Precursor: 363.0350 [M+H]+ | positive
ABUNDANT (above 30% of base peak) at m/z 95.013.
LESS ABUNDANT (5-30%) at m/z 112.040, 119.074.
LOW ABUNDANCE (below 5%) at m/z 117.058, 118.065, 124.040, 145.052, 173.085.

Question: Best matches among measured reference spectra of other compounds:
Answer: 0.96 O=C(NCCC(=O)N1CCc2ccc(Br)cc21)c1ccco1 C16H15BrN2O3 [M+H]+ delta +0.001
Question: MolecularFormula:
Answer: C16H15BrN2O3
Question: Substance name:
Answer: N-[3-(5-bromo-2,3-dihydro-1H-indol-1-yl)-3-oxopropyl]furan-2-carboxamide
Question: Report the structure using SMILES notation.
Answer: O=C(NCCC(=O)N1CCc2cc(Br)ccc21)c1ccco1
Question: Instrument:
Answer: Bruker timsTOF Pro 2
Question: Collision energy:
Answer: 60 eV
Question: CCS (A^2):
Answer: 177.5
